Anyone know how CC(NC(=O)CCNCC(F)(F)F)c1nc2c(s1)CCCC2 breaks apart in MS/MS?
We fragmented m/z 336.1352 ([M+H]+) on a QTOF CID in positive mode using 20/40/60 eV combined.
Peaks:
m/z=166.0695; rel_int=1.00 / m/z=336.1365; rel_int=0.23 / m/z=138.0380; rel_int=0.14 / m/z=79.0548; rel_int=0.07 / m/z=237.1067; rel_int=0.07 / m/z=168.0661; rel_int=0.06 / m/z=77.0391; rel_int=0.03 / m/z=113.0428; rel_int=0.03 / m/z=112.0373; rel_int=0.02
CCS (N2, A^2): 171.0
